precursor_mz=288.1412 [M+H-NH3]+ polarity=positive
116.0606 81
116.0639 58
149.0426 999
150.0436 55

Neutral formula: C17H24N2OS
Exercise: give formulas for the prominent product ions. 149.0426 C9H9S+, 116.0606 C9H8+
Which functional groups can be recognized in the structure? amide; primary amine; thioether; benzene ring; piperidine
Structure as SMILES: NCCC1CCCCN1C(=O)C1CCSc2ccccc21
Which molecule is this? 2-[1-(3,4-dihydro-2H-1-benzothiopyran-4-carbonyl)piperidin-2-yl]ethan-1-amine
Instrument: Bruker timsTOF Pro 2
Which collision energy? 40 eV
CCS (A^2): 161.6
